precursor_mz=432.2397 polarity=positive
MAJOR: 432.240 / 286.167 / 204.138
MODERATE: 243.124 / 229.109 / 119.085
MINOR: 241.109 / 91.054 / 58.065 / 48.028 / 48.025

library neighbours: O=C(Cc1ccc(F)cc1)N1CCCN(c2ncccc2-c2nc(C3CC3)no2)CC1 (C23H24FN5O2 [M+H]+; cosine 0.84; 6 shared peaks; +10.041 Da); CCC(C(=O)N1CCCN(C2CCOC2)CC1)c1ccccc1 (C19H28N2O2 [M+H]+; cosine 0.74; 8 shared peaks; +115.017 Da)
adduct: [M+H]+
neutral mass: 431.2321
formula: C25H29N5O2
fragments: 286.167 C15H20N5O+; 243.124 C13H15N4O+; 229.109 C12H13N4O+; 204.138 C13H18NO+; 119.085 C9H11+
diagnostic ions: 91.054 = benzyl/tropylium
name: 1-{4-[3-(3-CYCLOPROPYL-1,2,4-OXADIAZOL-5-YL)PYRIDIN-2-YL]-1,4-DIAZEPAN-1-YL}-2-PHENYLBUTAN-1-ONE
smiles: CCC(C(=O)N1CCCN(c2ncccc2-c2nc(C3CC3)no2)CC1)c1ccccc1
instrument: Orbitrap ID-X
collision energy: 20% (normalized)
